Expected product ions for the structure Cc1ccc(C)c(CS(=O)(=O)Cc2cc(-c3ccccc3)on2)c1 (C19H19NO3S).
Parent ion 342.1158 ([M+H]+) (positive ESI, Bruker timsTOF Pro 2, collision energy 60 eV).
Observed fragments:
(119.086, 1.00) "C9H11+", (91.055, 0.57) "C7H7+", (117.070, 0.19) "C9H9+", (104.063, 0.16) "C8H8+", (103.055, 0.13) "C8H7+", (77.039, 0.12) "C6H5+", (79.055, 0.06) "C6H7+", (115.055, 0.06), (93.070, 0.05) "C7H9+"
Collision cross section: 175.3
